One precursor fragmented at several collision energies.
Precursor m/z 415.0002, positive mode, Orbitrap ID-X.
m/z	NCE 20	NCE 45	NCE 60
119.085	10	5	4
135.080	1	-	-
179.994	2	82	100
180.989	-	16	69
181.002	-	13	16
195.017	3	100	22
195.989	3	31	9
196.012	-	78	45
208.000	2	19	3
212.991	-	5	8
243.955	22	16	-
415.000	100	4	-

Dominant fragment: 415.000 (C16H16ClN2O3S3+) at low energy, 179.994 (C8H6NS2+) at high energy.
1. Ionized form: [M+H]+
2. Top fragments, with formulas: 243.955 C8H6NO2S3+, 196.012 C8H8N2S2+, 180.989 C7H5N2S2+, 179.994 C8H6NS2+
3. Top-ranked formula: C16H15ClN2O3S3
4. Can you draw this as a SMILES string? CSc1nc2ccc(S(=O)(=O)NCCOc3ccc(Cl)cc3)cc2s1
